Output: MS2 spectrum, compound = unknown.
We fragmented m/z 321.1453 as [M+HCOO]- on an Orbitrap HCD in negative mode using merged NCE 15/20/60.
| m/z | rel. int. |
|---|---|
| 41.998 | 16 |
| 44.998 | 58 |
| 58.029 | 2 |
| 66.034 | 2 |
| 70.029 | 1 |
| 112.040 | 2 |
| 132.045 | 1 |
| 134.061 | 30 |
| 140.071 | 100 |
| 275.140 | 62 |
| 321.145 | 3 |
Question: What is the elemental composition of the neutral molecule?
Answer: C15H20N2O3
Question: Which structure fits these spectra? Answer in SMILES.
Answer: O=C(NCCC1(O)CCC1)Nc1cccc2c1CCO2
